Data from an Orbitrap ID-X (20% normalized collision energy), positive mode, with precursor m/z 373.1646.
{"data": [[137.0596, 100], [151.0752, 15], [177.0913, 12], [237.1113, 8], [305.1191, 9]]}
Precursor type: [M+H]+. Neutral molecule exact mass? 372.1573. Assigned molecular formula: C21H24O6. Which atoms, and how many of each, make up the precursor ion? C21H25O6+. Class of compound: Lignans, neolignans and related compounds > Furanoid lignans > Tetrahydrofuran lignans. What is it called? Arctigenin. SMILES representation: COc1cc(CC2C(=O)OCC2Cc2ccc(OC)c(OC)c2)ccc1O. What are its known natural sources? Arctium lappa, Forsythia viridissima, Torreya nucifera and others.
